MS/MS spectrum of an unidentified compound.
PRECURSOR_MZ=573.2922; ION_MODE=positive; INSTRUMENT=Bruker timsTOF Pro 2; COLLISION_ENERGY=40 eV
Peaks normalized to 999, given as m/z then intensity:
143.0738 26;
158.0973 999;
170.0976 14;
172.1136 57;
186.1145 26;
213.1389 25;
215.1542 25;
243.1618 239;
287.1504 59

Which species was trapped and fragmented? [2M+H]+. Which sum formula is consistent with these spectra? C15H18N4O2. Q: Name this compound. 1-(2-ethyl-1,2,3,4-tetrahydroisoquinolin-5-yl)-5-methyl-1H-1,2,3-triazole-4-carboxylic acid. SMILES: CCN1CCc2c(cccc2-n2nnc(C(=O)O)c2C)C1.
